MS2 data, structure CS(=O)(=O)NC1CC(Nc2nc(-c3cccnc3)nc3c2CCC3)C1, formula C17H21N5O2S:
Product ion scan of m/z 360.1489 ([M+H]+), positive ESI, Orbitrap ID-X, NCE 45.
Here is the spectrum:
≤ 5 %: 135.092	148.043	197.094	211.098	212.105	238.121	254.128	265.145 | 5–30 %: 70.065	360.148 | > 30 %: 213.113	239.129
